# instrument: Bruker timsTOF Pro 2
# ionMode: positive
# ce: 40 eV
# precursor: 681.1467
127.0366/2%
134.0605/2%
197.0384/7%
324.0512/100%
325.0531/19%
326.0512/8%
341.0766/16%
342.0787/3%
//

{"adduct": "[2M+H]+", "formula": "C15H14F2N2O3S", "smiles": "NC(=O)c1cccc(CNS(=O)(=O)Cc2c(F)cccc2F)c1"}
